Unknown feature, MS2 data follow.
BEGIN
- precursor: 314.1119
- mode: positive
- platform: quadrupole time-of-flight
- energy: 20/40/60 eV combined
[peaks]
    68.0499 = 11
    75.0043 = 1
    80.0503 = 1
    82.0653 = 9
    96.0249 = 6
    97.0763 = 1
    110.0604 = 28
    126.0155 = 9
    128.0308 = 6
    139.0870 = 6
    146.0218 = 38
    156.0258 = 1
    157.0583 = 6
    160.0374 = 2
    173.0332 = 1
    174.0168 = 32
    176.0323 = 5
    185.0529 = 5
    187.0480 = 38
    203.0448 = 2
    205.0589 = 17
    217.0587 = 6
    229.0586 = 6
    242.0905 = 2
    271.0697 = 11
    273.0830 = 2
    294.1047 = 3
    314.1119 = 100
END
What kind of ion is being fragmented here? [M+H]+. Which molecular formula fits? C14H14F3N3O2. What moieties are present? amide; pyridine; trifluoromethyl. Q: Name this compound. N-[(3,5-dimethyl-1,2-oxazol-4-yl)methyl]-N-methyl-6-(trifluoromethyl)pyridine-3-carboxamide. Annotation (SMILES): Cc1noc(C)c1CN(C)C(=O)c1ccc(C(F)(F)F)nc1.
